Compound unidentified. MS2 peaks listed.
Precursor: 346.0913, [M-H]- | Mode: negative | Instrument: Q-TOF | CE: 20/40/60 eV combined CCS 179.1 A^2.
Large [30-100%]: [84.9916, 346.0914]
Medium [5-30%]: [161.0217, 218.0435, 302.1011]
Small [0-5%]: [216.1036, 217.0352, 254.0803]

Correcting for [M-H]-, the parent compound comes out at 346.0913 + 1.0073 = 347.0986 Da.
86 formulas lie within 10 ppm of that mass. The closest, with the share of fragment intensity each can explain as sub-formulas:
C15H16F3NO5 +1.5 ppm, 100%
C13H13N7O5 +2.2 ppm, 100%
C11H18N5O6P -2.6 ppm, 100%
C12H18ClN5O5 -3.1 ppm, 100%
Fragment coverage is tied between C15H16F3NO5 and C13H13N7O5; the assignment is C15H16F3NO5 (+1.5 ppm, RDBE 7).
Candidate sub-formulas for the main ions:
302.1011 C14H15F3NO3-, loss of carbon dioxide (CO2)
254.0803 C13H11F3NO-, loss of C2H4O4
218.0435 C9H7F3NO2-, loss of C6H8O3
161.0217 C7H4F3O-, loss of C8H11NO4
84.9916 CF3O-, loss of C14H15NO4
Assigned: 2-[N-(oxan-4-yl)-1-[4-(trifluoromethoxy)phenyl]formamido]acetic acid / C15H16F3NO5 / O=C(O)CN(C(=O)c1ccc(OC(F)(F)F)cc1)C1CCOCC1
